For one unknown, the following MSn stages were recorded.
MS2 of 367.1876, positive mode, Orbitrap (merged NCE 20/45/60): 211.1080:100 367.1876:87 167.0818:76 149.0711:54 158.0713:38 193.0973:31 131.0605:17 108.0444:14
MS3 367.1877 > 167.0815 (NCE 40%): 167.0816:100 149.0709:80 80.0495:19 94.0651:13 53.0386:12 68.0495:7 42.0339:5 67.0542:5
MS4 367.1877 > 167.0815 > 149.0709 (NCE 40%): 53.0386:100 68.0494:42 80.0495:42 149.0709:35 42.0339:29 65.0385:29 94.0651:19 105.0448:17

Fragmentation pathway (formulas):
C19H23N6O2+ -(C11H12N4)-> C8H11N2O2+ -(H2O)-> C8H9N2O+
{"adduct": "[M+H]+", "formula": "C19H22N6O2", "smiles": "CC1Cc2c(C(=O)NCc3cccnc3-n3ccnc3)nn(C)c2C(C)O1"}
